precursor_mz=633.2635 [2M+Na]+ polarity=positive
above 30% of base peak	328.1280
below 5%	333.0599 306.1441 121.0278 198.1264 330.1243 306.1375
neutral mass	305.1376
formula	C15H19N3O4
fragments	328.1280 C15H19N3NaO4+
rdbe	8
smiles	CC(C)c1nnc(C2CN(C(=O)Cc3ccoc3)CCO2)o1
instrument	Bruker timsTOF Pro 2
collision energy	40 eV
ccs	238.2
